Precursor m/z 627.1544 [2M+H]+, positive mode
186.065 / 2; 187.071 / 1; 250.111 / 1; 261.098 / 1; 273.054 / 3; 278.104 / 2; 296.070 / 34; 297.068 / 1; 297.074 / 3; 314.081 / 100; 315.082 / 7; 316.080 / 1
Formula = C15H12ClN5O
Precursor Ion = C30H25Cl2N10O2+
Fragments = 314.081 C15H13ClN5O+; 296.070 C15H11ClN5+
Name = 5-chloro-2-methyl-N-[3-(1H-pyrazol-5-yl)phenyl]pyrimidine-4-carboxamide
Smiles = c1cc(NC(=O)c2nc(C)ncc2Cl)cc(-c2ccn[nH]2)c1
Instrument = Bruker timsTOF Pro 2
Collision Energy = 40 eV
Ccs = 251.0
